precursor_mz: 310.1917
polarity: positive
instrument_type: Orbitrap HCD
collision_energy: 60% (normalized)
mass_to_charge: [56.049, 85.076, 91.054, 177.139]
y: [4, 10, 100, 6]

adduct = [M+H]+
formula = C19H23N3O
smiles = Cc1cccc(NC(=O)N2CCN(Cc3ccccc3)CC2)c1
name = 4-benzyl-N-(3-methylphenyl)-1-piperazinecarboxamide
